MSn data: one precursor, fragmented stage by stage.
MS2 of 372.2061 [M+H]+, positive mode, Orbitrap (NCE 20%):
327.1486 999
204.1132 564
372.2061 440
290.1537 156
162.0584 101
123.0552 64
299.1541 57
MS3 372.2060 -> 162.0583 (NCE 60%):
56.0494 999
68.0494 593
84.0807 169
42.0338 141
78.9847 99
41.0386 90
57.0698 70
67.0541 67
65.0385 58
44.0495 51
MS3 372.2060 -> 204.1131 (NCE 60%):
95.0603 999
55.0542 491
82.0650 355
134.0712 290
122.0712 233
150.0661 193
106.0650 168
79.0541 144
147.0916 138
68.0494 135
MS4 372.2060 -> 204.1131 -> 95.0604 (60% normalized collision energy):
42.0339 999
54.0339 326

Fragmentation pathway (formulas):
C16H30N5O3S+ -(C10H18N4O)-> C6H12NO2S+
C16H30N5O3S+ -(C5H16N2O2S)-> C11H14N3O+ -(C6H7NO)-> C5H7N2+
Formula: C16H29N5O3S
Smiles: CCN(C1CCN(C(=O)C(c2cncn2C)N(C)C)CC1)S(C)(=O)=O
